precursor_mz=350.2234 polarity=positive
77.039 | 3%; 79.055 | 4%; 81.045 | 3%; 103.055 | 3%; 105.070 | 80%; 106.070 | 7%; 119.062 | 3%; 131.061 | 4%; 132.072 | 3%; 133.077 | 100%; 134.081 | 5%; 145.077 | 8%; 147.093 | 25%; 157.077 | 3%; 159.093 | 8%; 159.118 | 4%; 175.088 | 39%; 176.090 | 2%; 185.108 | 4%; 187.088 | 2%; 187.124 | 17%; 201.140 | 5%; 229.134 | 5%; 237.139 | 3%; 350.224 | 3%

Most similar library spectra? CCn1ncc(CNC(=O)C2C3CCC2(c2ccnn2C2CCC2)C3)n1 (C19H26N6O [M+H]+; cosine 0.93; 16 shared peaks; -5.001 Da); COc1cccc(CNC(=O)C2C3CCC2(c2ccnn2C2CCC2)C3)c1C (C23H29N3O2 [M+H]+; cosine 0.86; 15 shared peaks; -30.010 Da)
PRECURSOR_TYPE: [M+H]+
Chemical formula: C22H27N3O
Label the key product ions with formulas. 187.124 C12H15N2+, 175.088 C10H11N2O+, 147.093 C9H11N2+, 133.077 C8H9N2+, 105.070 C8H9+
Structure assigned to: 1-(1-cyclobutyl-1H-pyrazol-5-yl)-N-[(3-methylphenyl)methyl]bicyclo[2.1.1]hexane-5-carboxamide
In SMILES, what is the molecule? Cc1cccc(CNC(=O)C2C3CCC2(c2ccnn2C2CCC2)C3)c1
Instrument: Bruker timsTOF Pro 2
CE: 40 eV
CCS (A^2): 190.9
